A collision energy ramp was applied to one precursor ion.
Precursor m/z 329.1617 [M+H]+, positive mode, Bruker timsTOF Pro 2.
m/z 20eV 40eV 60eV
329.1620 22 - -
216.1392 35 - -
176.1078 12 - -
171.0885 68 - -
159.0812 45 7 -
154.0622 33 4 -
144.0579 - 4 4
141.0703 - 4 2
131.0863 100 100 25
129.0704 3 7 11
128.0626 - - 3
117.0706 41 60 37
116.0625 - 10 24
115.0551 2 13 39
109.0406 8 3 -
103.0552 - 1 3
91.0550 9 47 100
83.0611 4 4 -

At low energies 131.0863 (C10H11+) dominates the spectrum; 91.0550 (C7H7+) does so at high energies.
1. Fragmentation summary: 216.1392 C14H18NO+, 176.1078 C11H14NO+, 171.0885 C6H11N4O2+, 159.0812 C11H11O+, 154.0622 C6H8N3O2+, 131.0863 C10H11+, 129.0704 C10H9+, 117.0706 C9H9+
2. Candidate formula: C17H20N4O3
3. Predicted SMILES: CC(C)(NC(=O)CC1CC1c1ccccc1)c1noc(C(N)=O)n1
4. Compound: 3-(2-{2-[(1S,2R)-2-phenylcyclopropyl]acetamido}propan-2-yl)-1,2,4-oxadiazole-5-carboxamide
